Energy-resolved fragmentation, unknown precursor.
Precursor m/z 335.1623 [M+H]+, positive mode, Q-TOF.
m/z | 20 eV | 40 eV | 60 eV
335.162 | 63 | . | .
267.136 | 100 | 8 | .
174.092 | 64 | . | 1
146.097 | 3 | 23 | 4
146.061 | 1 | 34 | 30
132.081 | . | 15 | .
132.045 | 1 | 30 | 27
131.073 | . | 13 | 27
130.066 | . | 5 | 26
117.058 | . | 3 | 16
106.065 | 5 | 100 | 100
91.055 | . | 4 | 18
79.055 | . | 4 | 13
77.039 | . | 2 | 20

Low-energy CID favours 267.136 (C14H15N6+), whereas high-energy CID favours 106.065 (C7H8N+).
Q: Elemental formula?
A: C18H18N6O
Q: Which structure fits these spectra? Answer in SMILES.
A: O=C(Nc1cccc(CNc2cncc(-n3cccn3)n2)c1)C1CC1
